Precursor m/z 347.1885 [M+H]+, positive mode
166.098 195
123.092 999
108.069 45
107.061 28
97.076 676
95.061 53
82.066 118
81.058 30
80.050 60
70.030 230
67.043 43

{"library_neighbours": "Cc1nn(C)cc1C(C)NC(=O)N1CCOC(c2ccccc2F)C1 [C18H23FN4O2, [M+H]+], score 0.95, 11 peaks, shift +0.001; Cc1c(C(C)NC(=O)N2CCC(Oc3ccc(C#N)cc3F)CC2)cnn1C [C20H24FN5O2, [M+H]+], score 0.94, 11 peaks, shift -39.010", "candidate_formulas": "C18H23FN4O2 (+2.1 ppm), C18H32ClO2P (-4.7 ppm), C13H26N6O3S (+7.3 ppm); 46 CHNOPSFCl formulas within 10 ppm", "formula": "C18H23FN4O2", "precursor_ion": "C18H24FN4O2+", "groups": "urea; benzene ring; morpholine; pyrazole; aryl fluoride", "smiles": "c1(C2CN(C(=O)NC(C)c3cn(C)nc3C)CCO2)cccc(F)c1", "instrument": "Bruker timsTOF Pro 2", "collision_energy": "60 eV", "ccs": "177.5"}
